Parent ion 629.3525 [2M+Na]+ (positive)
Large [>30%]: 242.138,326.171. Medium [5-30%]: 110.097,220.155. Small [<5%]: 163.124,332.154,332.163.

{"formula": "C14H21N7O", "groups": "secondary amine", "smiles": "n1(C2CC2)nnnc1CNC1(c2noc(C)n2)CCCCC1", "name": "N-[(1-cyclopropyl-1H-1,2,3,4-tetrazol-5-yl)methyl]-1-(5-methyl-1,2,4-oxadiazol-3-yl)cyclohexan-1-amine", "instrument": "Bruker timsTOF Pro 2", "collision_energy": "40 eV", "ccs": "241.6"}
